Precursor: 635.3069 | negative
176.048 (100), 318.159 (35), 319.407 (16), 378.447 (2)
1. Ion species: [2M-H]-
2. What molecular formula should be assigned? C17H22N2O4
3. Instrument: Bruker timsTOF Pro 2
4. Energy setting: 20 eV
5. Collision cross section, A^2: 247.2
